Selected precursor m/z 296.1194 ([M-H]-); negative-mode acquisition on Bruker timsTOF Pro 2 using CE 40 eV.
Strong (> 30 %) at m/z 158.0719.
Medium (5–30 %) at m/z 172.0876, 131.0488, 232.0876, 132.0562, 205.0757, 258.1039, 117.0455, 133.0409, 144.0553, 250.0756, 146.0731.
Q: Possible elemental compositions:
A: C9H20FN5O3S (-1.4 ppm), C10H13F2N9 (+1.6 ppm), C12H19N5O2S (+2.5 ppm), C17H16FN3O (-3.6 ppm), C11H21ClFN3O3 (+3.8 ppm); 27 CHNOPSFCl formulas within 10 ppm
Q: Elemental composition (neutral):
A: C17H16FN3O
Q: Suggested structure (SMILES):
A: c1cccc2nc(N3CCOC(c4ccccc4F)C3)[nH]c12
Q: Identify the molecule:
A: 2-[2-(2-fluorophenyl)morpholin-4-yl]-1H-1,3-benzodiazole
